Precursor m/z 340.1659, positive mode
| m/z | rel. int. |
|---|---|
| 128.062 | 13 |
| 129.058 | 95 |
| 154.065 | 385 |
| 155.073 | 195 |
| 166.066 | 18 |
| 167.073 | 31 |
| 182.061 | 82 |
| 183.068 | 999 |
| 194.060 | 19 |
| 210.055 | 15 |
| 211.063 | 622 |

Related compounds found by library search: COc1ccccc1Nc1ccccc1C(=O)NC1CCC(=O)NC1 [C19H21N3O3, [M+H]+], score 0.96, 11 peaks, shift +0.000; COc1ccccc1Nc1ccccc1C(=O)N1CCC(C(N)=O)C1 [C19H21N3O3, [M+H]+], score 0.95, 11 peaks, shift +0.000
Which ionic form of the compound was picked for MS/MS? [M+H]+
Formula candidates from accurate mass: C19H21N3O3 (+1.0 ppm), C14H27FNO5P (-7.3 ppm), C14H27F2N3S2 (-8.3 ppm); 45 CHNOPSFCl formulas within 10 ppm
Elemental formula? C19H21N3O3
Note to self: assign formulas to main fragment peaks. 211.063 C13H9NO2+; 183.068 C12H9NO+; 155.073 C11H9N+; 154.065 C11H8N+; 129.058 C9H7N+
Proposed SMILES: COc1ccccc1Nc1ccccc1C(=O)NC1CCN(C)C1=O
Instrument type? Bruker timsTOF Pro 2
Collision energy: 60 eV
CCS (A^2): 178.6
